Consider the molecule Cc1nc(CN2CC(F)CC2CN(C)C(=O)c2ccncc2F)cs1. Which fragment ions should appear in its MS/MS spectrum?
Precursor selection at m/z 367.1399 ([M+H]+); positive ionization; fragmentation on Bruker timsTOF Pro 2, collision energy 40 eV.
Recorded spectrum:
[70.996   12%, 100.022   3%, 112.022   100%, 124.020   3%, 193.080   4%, 213.086   11%]
